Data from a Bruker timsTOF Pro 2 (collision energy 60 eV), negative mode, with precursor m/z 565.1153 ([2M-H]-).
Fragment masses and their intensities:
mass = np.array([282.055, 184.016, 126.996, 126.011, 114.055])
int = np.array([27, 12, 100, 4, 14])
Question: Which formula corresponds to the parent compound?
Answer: C13H14ClNO4
Question: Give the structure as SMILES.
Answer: O=C(O)C1CCN(C(=O)COc2ccccc2Cl)C1
